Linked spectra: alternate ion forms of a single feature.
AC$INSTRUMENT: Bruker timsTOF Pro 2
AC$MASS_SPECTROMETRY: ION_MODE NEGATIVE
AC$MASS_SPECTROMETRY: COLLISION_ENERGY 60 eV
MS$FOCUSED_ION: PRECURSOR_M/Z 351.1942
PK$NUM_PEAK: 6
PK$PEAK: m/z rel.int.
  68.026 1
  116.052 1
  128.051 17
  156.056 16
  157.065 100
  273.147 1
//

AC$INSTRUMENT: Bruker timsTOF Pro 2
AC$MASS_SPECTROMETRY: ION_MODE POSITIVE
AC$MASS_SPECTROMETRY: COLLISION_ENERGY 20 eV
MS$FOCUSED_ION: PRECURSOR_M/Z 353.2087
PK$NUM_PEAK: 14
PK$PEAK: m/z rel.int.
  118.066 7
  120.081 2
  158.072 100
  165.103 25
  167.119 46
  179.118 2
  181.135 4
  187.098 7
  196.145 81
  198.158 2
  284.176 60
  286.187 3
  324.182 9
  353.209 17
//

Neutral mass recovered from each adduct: 352.2015 from 351.1942 as [M-H]-; 352.2014 from 353.2087 as [M+H]+.
{"formula": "C19H24N6O", "fragments": "from the [M-H]- precursor, 156.056 C9H6N3-", "smiles": "Cn1nccc1C1OCCCC1CNC(c1ccccc1)c1nnc[nH]1"}
